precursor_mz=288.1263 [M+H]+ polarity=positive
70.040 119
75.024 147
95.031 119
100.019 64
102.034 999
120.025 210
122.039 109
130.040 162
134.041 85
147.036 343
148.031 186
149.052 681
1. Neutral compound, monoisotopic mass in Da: 287.1182
2. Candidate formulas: C14H14FN5O (+2.7 ppm), C13H19ClFN3O (-3.6 ppm), C14H22FNS2 (+4.4 ppm), C9H14F5N5 (+7.3 ppm), C10H23Cl2N3O2 (+8.0 ppm); 28 CHNOPSFCl formulas within 10 ppm
3. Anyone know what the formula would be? C14H14FN5O
4. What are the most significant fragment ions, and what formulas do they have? 149.052 C8H6FN2+, 147.036 C8H4FN2+, 102.034 C7H4N+
5. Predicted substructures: alcohol, aniline nitrogen, nitrile, benzene ring, pyrrolidine, aryl fluoride
6. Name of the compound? 3-fluoro-4-{3-hydroxy-3-[(1H-1,2,3-triazol-1-yl)methyl]pyrrolidin-1-yl}benzonitrile
7. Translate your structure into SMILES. N#Cc1ccc(N2CCC(O)(Cn3ccnn3)C2)c(F)c1
8. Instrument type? Bruker timsTOF Pro 2
9. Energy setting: 60 eV
10. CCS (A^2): 172.4
